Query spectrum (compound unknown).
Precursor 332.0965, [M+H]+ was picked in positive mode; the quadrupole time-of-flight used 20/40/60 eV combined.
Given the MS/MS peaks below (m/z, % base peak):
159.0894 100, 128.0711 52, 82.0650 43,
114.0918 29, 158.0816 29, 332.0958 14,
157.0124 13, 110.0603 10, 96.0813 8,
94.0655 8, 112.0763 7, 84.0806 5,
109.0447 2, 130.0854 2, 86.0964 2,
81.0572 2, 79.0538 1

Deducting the [M+H]+ adduct from the precursor gives 332.0965 - 1.0073 = 331.0892 Da.
formula_candidates=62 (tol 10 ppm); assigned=C14H18FNO5S; error=+0.8 ppm; rdbe=6
What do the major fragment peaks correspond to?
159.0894 C7H13NO3+, loss of C7H6FO2S
158.0816 C7H12NO3+, loss of C7H7FO2S
157.0124 C7H6FOS+, loss of C7H13NO4
128.0711 C6H10NO2+, loss of C8H9FO3S
114.0918 C6H12NO+, loss of C8H7FO4S
110.0603 C6H8NO+, loss of C8H11FO4S
82.0650 C5H8N+, loss of C9H11FO5S
Bond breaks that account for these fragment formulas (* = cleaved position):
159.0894 *N1CC(C)(C)OCC1C(=O)O
158.0816 *N1CC(C)(C)OCC1C(=O)O
114.0918 *C1COC(C)(C)CN1*
110.0603 *C1COC(C)(C)CN1*
We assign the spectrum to 4-(3-fluoro-4-methylbenzenesulfonyl)-6,6-dimethylmorpholine-3-carboxylic acid, formula C14H18FNO5S, SMILES N1(S(=O)(=O)c2ccc(C)c(F)c2)CC(C)(C)OCC1C(=O)O.
